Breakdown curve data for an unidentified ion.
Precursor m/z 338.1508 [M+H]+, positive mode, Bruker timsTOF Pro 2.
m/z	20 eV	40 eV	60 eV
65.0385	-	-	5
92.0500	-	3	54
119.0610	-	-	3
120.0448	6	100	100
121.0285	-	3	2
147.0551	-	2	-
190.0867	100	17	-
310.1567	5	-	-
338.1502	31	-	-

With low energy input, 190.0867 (C11H12NO2+) is the prominent product ion; with high energy input, 120.0448 (C7H6NO+) is.
Question: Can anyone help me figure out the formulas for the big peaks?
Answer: 190.0867 C11H12NO2+, 120.0448 C7H6NO+, 92.0500 C6H6N+
Question: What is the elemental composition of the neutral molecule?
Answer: C19H19N3O3
Question: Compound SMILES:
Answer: CCCC(=O)Nc1ccc(C(=O)N2CC(=O)Nc3ccccc32)cc1
Question: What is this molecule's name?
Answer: N-[4-(3-oxo-1,2,3,4-tetrahydroquinoxaline-1-carbonyl)phenyl]butanamide
